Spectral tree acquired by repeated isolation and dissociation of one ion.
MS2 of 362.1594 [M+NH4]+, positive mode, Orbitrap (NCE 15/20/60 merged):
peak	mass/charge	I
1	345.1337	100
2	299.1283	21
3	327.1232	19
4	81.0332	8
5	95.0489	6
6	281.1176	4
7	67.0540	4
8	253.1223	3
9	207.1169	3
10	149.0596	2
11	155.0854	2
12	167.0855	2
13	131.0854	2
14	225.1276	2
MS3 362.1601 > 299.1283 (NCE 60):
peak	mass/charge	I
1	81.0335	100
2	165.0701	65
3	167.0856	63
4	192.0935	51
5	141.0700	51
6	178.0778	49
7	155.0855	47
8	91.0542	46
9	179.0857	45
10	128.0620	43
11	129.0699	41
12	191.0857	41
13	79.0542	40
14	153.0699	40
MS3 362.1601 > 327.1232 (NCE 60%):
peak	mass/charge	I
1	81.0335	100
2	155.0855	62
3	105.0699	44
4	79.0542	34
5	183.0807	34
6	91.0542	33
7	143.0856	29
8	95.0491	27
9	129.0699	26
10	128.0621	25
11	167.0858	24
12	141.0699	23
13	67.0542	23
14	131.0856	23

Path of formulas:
C19H24NO6+ -(CH5NO2)-> C18H19O4+
C19H24NO6+ -(H5NO)-> C19H19O5+
1. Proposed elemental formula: C19H20O6
2. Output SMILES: CC1C(O)C2OC(=O)C3=C2C(CCC3)C12CC(c1ccoc1)OC2=O
3. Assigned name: Teucrin A
